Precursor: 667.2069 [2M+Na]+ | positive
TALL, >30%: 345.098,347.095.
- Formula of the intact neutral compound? C16H19ClN2O3
- Instrument: Bruker timsTOF Pro 2
- Collision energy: 40 eV
- CCS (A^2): 232.7
